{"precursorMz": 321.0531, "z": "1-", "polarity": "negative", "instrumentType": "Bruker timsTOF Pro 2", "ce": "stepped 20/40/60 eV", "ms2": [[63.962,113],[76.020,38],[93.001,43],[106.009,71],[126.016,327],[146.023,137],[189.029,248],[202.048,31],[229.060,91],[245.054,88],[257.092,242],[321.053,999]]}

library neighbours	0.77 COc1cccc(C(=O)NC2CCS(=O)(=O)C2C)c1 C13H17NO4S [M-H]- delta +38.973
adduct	[M-H]-
formula	C12H13F3N2O3S
precursor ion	C12H12F3N2O3S-
smiles	CC1C(NC(=O)c2cccc(C(F)(F)F)n2)CCS1(=O)=O
